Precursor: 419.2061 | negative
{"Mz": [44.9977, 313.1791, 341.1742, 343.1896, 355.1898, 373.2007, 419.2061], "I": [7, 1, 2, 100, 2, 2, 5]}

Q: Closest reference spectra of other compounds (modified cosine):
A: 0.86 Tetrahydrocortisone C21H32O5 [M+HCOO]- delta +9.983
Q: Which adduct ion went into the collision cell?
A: [M+HCOO]-
Q: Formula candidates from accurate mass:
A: C23H31FOS (-0.2 ppm), C12H32Cl2N8O (+0.8 ppm), C18H26N6O3 (+3.4 ppm), C22H30O5 (-3.8 ppm); 26 CHNOPSFCl formulas within 5 ppm
Q: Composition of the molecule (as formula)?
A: C22H30O5
Q: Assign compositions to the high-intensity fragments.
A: 343.1896 C21H27O4-
Q: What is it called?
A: methylprednisolone
Q: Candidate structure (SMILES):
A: CC1CC2C(C(O)CC3(C)C2CCC3(O)C(=O)CO)C2(C)C=CC(=O)C=C12
Q: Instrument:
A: Orbitrap ID-X
Q: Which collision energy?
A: NCE 20%
